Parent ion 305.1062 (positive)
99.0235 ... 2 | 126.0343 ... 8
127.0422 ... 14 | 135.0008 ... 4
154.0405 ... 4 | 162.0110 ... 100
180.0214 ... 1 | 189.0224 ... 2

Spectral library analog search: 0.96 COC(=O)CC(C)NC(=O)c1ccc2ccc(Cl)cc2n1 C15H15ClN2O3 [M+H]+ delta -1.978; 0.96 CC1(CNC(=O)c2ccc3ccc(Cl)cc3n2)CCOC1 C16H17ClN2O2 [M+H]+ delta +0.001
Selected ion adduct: [M+H]+
Which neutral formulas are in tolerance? C8H15F3N4O5 (-1.7 ppm), C14H22ClO3P (-1.9 ppm), C16H17ClN2O2 (+3.5 ppm), C15H17N2O3P (+4.1 ppm), C8H18F2N4O4S (-9.1 ppm); 51 CHNOPSFCl formulas within 10 ppm
State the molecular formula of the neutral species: C16H17ClN2O2
What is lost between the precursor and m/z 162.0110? C7H13NO2
Molecular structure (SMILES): O=C(NCC1CCCOC1)c1ccc2ccc(Cl)cc2n1
Identify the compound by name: 7-chloro-N-[(oxan-3-yl)methyl]quinoline-2-carboxamide
Which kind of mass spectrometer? Bruker timsTOF Pro 2
CE: 60 eV
CCS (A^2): 172.0
